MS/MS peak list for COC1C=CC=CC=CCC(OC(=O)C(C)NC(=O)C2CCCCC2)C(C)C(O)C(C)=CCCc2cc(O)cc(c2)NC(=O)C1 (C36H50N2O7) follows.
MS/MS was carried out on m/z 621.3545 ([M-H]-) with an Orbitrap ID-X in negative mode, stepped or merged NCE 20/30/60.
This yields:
198.1131 = 100 | 88.0401 = 54 | 230.0818 = 18 | 172.0401 = 10 | 119.0864 = 9 | 180.1028 = 9 | 350.1757 = 7 | 382.2023 = 6 | 146.0608 = 5 | 408.2169 = 4 | 440.2442 = 3
